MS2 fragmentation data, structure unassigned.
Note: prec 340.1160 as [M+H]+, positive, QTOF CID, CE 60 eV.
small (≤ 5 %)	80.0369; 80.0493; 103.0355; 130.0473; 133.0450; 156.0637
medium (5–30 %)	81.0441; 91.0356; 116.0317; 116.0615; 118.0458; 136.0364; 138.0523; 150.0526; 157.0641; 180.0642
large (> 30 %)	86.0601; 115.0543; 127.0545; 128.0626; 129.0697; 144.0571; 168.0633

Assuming [M+H]+, subtracting the adduct gives 340.1160 - 1.0073 = 339.1087 Da for the neutral.
Tolerance 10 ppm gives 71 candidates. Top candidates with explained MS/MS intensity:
C17H16F3NO3 +1.5 ppm, 98%
C15H13N7O3 +2.2 ppm, 99%
C13H15F2N7S +2.8 ppm, 100%
C11H17F3N5O2P +4.5 ppm, 100%
Tied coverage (C17H16F3NO3 / C13H15F2N7S). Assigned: C17H16F3NO3 | +1.5 ppm | RDBE 9
Subformula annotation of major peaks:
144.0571 C10H8O+, loss of C7H9F3NO2
129.0697 C10H9+, loss of C7H8F3NO3
128.0626 C10H8+, loss of C7H9F3NO3
127.0545 C10H7+, loss of C7H10F3NO3
115.0543 C9H7+, loss of C8H10F3NO3
The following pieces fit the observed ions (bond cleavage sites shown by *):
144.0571 *Oc1ccc2ccccc2c1
129.0697 *c1ccc2ccccc2c1
128.0626 *c1ccc2ccccc2c1
127.0545 *c1ccc2ccccc2c1
Record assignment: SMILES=OC1(C(F)(F)F)CCN(C(=O)COc2ccc3ccccc3c2)C1; formula=C17H16F3NO3
Remember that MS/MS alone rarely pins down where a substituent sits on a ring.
